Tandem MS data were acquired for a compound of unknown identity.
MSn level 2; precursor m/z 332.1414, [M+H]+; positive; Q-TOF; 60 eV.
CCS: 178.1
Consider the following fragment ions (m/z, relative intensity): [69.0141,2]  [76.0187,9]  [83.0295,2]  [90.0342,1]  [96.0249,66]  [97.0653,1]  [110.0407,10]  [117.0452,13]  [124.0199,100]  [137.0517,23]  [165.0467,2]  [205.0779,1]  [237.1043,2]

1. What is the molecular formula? C17H18FN3O3
2. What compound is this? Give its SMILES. COC1CC(COc2cccnc2)N(C(=O)c2ccncc2F)C1
